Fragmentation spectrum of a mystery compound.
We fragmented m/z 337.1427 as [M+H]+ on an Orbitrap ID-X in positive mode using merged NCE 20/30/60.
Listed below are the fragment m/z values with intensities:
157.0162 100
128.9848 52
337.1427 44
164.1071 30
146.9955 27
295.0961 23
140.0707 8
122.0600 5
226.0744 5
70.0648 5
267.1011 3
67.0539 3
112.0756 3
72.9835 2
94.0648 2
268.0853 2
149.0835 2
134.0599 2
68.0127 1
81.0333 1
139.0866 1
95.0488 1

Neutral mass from [M+H]+: 337.1427 - 1.0073 = 336.1354 Da.
Formula: C16H21ClN4O2, +0.4 ppm, RDBE 8 (one of 34 candidates at 5 ppm).
Assigned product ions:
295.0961 C13H16ClN4O2+, loss of propene (C3H6)
226.0744 C10H13ClN3O+, loss of C6H9NO
164.1071 C10H14NO+, loss of C6H8ClN3O
157.0162 C6H6ClN2O+, loss of C10H16N2O
128.9848 C4H2ClN2O+, loss of C12H20N2O
122.0600 C7H8NO+, loss of C9H14ClN3O
70.0648 C4H8N+, loss of C12H14ClN3O2; pyrrolinium (proline/pyrrolidine immonium)
Answer: 5-[1-(4-CHLORO-1-ETHYL-1H-PYRAZOLE-5-CARBONYL)PYRROLIDIN-2-YL]-3-(PROPAN-2-YL)-1,2-OXAZOLE; C16H21ClN4O2; CCn1ncc(Cl)c1C(=O)N1CCCC1c1cc(C(C)C)no1
